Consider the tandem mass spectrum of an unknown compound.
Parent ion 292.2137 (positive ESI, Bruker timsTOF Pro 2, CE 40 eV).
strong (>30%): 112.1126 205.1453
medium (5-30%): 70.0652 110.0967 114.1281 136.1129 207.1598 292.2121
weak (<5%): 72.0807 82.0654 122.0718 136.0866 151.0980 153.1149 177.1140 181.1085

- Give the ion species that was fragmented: [M+H]+
- MolecularFormula: C15H25N5O
- Does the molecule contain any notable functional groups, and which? lactam; tertiary amine; piperidine
- Structure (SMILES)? CC(C)N1CCCC(N2CCC(c3nnc[nH]3)CC2)C1=O
